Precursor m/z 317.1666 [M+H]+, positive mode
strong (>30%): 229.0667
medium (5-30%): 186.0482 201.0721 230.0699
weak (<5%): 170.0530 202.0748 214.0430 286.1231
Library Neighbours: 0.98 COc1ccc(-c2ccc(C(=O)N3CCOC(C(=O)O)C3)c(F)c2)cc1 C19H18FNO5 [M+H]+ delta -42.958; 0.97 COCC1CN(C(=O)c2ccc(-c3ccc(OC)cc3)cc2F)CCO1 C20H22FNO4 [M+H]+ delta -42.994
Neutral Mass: 316.1587
Candidate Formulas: C18H21FN2O2 (+2.0 ppm), C8H19F3N8O2 (+3.2 ppm), C16H26FO3P (-3.3 ppm); 33 CHNOPSFCl formulas within 10 ppm
Formula: C18H21FN2O2
Precursor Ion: C18H22FN2O2+
Name: N-(1-aminopropan-2-yl)-3-fluoro-4'-methoxy-N-methyl-[1,1'-biphenyl]-4-carboxamide
Smiles: COc1ccc(-c2ccc(C(=O)N(C)C(C)CN)c(F)c2)cc1
Instrument: Bruker timsTOF Pro 2
Collision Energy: 40 eV
Ccs: 182.5
